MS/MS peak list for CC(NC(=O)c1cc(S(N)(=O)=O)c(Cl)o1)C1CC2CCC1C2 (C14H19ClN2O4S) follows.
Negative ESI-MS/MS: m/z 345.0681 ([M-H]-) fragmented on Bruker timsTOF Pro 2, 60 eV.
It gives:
(230.1189, 39%) C14H16NO2-, (190.1198, 2%), (184.1146, 3%), (121.0025, 2%), (95.9768, 10%), (79.9570, 3%) O3S-, (79.0060, 5%), (77.9660, 100%) NO2S-, (65.0039, 36%) C4HO-
CCS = 190.3
